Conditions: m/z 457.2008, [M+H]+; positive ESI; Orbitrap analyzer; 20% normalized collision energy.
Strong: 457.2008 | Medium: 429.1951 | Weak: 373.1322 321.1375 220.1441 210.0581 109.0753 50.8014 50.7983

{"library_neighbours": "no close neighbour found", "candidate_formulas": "C22H28N6O3S (-1.8 ppm), C22H34ClN2O4P (-2.1 ppm), C14H29FN8O6S (+4.5 ppm); 104 CHNOPSFCl formulas within 5 ppm", "formula": "C22H28N6O3S", "rdbe": "12", "smiles": "N1(S(=O)(=O)c2ccc3c(c2)nnn3C(C)CC)CCC(C(=O)NCc2cccnc2)CC1", "name": "1-{[1-(BUTAN-2-YL)-1H-1,2,3-BENZOTRIAZOL-5-YL]SULFONYL}-N-[(PYRIDIN-3-YL)METHYL]PIPERIDINE-4-CARBOXAMIDE"}
